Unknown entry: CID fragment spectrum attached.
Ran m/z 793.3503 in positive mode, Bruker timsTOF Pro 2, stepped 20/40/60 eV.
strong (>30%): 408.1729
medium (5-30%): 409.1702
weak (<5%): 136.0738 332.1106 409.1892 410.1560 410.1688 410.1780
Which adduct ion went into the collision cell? [2M+Na]+. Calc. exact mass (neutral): 385.1824. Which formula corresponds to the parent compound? C21H27N3O2S. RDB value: 10. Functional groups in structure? amide; lactam; benzene ring; thiazole. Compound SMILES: Cc1nc(-c2ccc(CCNC(=O)CN3CCCCCCC3=O)cc2)cs1.
